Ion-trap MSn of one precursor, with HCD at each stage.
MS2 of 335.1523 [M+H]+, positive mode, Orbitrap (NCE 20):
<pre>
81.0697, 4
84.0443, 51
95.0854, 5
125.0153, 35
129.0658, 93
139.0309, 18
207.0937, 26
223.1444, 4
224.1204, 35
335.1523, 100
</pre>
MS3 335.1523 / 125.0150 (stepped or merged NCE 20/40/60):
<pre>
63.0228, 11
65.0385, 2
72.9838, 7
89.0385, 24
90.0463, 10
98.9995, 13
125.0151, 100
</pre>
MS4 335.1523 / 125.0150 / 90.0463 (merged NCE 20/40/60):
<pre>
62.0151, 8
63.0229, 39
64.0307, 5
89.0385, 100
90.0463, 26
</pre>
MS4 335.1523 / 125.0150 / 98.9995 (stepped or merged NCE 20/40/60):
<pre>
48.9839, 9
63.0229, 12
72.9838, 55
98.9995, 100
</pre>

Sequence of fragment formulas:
C18H24ClN2O2+, minus C11H18N2O2 gives C7H6Cl+, minus Cl gives C7H6+
C18H24ClN2O2+, minus C11H18N2O2 gives C7H6Cl+, minus C2H2 gives C5H4Cl+
formula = C18H23ClN2O2
name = N-{[1-(4-chlorophenyl)cyclohexyl]methyl}-5-oxopyrrolidine-2-carboxamide
smiles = O=C1CCC(C(=O)NCC2(c3ccc(Cl)cc3)CCCCC2)N1
